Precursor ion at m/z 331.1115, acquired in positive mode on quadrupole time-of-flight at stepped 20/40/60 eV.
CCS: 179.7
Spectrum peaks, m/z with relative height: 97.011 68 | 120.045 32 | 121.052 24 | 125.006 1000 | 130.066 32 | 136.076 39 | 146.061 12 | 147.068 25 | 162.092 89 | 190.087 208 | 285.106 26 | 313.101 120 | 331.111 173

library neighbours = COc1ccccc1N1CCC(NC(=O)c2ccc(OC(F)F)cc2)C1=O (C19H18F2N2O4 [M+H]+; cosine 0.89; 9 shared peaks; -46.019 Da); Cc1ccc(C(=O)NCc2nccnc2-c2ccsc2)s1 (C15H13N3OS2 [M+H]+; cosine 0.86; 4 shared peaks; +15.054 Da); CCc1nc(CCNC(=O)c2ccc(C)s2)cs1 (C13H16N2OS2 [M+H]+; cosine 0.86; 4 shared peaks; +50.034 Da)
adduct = [M+H]+
neutral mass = 330.1038
formula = C17H18N2O3S
fragments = 313.101 C17H17N2O2S+, 190.087 C11H12NO2+, 162.092 C10H12NO+, 125.006 C6H5OS+, 97.011 C5H5S+
smiles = COc1ccccc1N1CCC(NC(=O)c2cc(C)cs2)C1=O
